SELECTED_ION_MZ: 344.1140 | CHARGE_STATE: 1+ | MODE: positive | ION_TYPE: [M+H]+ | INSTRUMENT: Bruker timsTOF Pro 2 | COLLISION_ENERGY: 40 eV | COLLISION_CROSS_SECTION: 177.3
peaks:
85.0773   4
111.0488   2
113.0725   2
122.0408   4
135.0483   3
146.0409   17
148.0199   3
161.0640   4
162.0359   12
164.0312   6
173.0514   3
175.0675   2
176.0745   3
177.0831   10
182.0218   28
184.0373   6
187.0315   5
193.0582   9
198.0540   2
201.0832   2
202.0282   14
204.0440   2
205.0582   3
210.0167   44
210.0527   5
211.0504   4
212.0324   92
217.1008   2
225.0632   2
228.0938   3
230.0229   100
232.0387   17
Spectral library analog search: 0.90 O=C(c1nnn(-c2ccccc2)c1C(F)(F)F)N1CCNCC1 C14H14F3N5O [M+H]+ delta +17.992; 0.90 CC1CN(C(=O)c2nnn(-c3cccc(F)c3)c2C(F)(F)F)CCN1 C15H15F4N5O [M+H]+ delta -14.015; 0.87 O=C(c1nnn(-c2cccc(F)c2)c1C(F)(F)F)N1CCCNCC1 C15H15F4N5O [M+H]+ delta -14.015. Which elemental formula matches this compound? C14H13F4N5O. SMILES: O=C(c1nnn(-c2ccccc2F)c1C(F)(F)F)N1CCNCC1.
